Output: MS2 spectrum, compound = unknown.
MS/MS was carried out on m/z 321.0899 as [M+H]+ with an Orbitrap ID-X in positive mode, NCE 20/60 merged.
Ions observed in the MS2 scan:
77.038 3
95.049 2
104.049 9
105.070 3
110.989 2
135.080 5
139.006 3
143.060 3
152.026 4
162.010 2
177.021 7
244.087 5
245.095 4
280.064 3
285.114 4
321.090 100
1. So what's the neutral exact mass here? 320.0829
2. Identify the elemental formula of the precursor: C18H14ClN4+
3. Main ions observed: 285.114 C18H13N4+
4. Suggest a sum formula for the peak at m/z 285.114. C18H13N4+
5. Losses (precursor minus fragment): ClH (hydrogen chloride) to 285.114
6. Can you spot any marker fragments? 77.038 = phenyl
7. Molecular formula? C18H13ClN4
8. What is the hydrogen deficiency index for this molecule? 14
9. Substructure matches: benzene ring, pyrazole, aryl chloride
10. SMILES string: c1cc(Cl)ccc1-c1nnc(C)c2nn(-c3ccccc3)cc12
